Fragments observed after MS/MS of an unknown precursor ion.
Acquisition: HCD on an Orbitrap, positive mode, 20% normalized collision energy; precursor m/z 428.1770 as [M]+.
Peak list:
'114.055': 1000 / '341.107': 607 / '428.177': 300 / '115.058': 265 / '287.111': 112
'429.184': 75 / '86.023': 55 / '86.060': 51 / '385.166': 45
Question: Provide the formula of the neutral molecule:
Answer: C21H22F2N6O2
Question: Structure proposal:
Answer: O=C(Nc1cnn2ccc(N3CCCC3c3cc(F)ccc3F)nc12)N1CCC(O)C1
Question: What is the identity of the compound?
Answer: Larotrectinib
